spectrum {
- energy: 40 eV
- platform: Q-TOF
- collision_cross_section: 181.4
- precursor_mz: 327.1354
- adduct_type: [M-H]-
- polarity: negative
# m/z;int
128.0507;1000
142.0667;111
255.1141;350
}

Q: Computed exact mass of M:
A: 328.1423
Q: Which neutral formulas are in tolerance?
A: C10H22ClFN6O3 (+0.2 ppm), C18H20N2O4 (+1.1 ppm), C12H26Cl2N4O2 (-1.8 ppm), C10H24N4O6S (+3.1 ppm), C14H24F3O3P (+3.5 ppm); 52 CHNOPSFCl formulas within 10 ppm
Q: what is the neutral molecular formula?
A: C18H20N2O4
Q: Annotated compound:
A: 3-[1-(isoquinolin-1-yl)-N-[(oxolan-2-yl)methyl]formamido]propanoic acid
Q: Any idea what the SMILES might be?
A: O=C(O)CCN(CC1CCCO1)C(=O)c1nccc2ccccc12
